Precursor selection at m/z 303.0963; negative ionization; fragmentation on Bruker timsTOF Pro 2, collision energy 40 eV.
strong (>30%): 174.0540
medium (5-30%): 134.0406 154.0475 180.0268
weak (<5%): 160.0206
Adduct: [M-H]-
Formula: C13H15F3N2O3
Smiles: CN(CCO)C(=O)C(=O)Nc1cccc(CC(F)(F)F)c1
